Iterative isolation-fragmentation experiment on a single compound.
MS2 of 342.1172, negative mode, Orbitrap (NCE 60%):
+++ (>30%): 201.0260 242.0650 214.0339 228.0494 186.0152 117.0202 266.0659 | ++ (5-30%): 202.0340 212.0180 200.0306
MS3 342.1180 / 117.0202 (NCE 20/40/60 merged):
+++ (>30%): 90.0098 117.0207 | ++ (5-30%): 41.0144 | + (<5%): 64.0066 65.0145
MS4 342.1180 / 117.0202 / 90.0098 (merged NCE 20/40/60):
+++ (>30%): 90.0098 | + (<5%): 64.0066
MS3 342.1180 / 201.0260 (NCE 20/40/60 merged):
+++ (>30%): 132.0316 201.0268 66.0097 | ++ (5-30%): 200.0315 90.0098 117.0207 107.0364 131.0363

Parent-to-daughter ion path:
C14H15F3N5O2-, minus C9H14F3NO2 gives C5HN4-, minus CHN gives C4N3-
Q: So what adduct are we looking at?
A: [M-H]-
Q: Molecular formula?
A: C14H16F3N5O2
Q: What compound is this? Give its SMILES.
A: FC(F)(F)c1nc(N2CCOC3(CCCOC3)C2)c2[nH]cnc2n1
